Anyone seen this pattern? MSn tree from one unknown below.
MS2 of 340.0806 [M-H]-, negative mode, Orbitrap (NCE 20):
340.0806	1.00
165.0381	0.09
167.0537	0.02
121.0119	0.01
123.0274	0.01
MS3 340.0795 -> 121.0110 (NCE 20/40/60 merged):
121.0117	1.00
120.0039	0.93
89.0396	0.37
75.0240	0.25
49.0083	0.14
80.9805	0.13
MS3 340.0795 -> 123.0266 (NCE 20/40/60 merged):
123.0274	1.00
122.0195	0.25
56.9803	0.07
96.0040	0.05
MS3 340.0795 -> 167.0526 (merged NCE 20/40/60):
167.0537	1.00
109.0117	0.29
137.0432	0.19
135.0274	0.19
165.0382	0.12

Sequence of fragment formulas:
C14H18N3O3S2- -(C7H13N3O3S)-> C7H5S-
C14H18N3O3S2- -(C7H11N3O3S)-> C7H7S-
C14H18N3O3S2- -(C5H7N3O2S)-> C9H11OS-
Formula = C14H19N3O3S2
Smiles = Cn1cc(S(=O)(=O)NCC2(c3cccs3)CCOCC2)cn1
